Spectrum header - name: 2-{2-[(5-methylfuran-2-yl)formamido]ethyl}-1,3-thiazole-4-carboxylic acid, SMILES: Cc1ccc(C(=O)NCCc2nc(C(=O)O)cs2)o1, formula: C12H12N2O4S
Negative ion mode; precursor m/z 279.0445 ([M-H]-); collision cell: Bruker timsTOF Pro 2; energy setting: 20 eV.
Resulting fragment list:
Strong: m/z 148.0406; 235.0542 [C11H11N2O2S-]
Medium: m/z 194.0280; 124.0400 [C6H6NO2-]
CCS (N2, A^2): 186.6
